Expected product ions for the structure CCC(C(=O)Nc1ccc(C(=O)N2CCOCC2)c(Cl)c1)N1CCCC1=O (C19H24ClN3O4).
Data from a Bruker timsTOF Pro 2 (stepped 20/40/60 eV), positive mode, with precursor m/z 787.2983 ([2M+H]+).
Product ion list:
126.0919:999[C7H12NO+] 154.0868:519[C8H12NO2+] 307.0852:64[C15H16ClN2O3+]
